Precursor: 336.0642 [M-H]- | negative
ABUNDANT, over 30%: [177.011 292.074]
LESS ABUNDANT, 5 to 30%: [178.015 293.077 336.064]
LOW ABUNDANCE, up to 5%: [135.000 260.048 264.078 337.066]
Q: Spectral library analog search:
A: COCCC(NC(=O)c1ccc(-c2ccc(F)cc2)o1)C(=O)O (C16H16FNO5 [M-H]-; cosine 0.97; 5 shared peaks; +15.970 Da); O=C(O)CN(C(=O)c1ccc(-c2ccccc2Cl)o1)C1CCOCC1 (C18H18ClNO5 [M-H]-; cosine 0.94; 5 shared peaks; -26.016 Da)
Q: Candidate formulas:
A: C16H16ClNO5 (-0.7 ppm), C15H11N7OS (-9.2 ppm), C11H20N3O3PS2 (+9.2 ppm), C10H13F6N3OS (+9.3 ppm); 95 CHNOPSFCl formulas within 10 ppm
Q: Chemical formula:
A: C16H16ClNO5
Q: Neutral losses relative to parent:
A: CO2 (carbon dioxide) to 292.074
Q: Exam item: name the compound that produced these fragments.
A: 2-{1-[5-(2-chlorophenyl)furan-2-yl]-N-(2-methoxyethyl)formamido}acetic acid
Q: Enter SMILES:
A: COCCN(CC(=O)O)C(=O)c1ccc(-c2ccccc2Cl)o1
Q: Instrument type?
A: Bruker timsTOF Pro 2
Q: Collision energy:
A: 20 eV
Q: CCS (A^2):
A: 189.9
